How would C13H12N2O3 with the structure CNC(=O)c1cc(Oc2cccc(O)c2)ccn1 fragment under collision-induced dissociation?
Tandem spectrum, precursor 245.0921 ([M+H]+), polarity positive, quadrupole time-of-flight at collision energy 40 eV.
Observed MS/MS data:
186.0555(100)
131.0510(40)
103.0547(28)
130.0655(25)
140.0500(17)
158.0605(12)
227.0824(10)
200.0713(5)
159.0447(5)
93.0339(5)
204.0659(4)
115.0546(4)
